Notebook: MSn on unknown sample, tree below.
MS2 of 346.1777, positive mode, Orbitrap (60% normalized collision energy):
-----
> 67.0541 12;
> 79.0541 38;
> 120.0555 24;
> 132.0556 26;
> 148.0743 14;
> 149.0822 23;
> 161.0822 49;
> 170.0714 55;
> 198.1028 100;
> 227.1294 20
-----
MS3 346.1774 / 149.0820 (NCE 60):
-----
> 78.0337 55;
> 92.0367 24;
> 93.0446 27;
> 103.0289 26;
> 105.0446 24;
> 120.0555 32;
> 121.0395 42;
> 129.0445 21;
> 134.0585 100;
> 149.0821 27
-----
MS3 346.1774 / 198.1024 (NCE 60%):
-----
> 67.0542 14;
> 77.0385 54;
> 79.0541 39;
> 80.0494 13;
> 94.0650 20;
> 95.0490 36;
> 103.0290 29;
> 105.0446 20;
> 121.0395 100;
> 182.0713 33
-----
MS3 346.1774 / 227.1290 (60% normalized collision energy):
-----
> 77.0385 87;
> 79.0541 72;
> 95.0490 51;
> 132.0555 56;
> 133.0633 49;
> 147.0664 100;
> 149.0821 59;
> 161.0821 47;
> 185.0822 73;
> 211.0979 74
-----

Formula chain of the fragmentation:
C19H20N7+, minus C12H11N3 gives C7H9N4+
C19H20N7+, minus C7H8N4 gives C12H12N3+
C19H20N7+, minus C6H5N3 gives C13H15N4+
ADDUCT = [M+H]+
FORMULA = C19H19N7
SMILES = Cn1c(N2CCC3CN(c4ccc(C#N)cn4)CC32)nc2cccnc21
